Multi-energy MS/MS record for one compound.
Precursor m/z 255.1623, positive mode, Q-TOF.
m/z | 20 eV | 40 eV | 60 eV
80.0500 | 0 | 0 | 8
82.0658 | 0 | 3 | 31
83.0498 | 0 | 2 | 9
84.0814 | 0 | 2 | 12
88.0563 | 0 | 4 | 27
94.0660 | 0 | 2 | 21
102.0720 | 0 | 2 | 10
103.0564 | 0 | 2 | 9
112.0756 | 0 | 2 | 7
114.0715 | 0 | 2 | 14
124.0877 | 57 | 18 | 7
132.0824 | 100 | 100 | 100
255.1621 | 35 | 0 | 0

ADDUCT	[M+H]+
FRAGMENTS	132.0824 C6H11FNO+; 114.0715 C6H9FN+; 102.0720 C5H9FN+; 88.0563 C4H7FN+; 84.0814 C5H10N+; 82.0658 C5H8N+
FORMULA	C12H19FN4O
SMILES	N1(Cc2nnc(C)n2C2CC2)CC(F)CC1CO
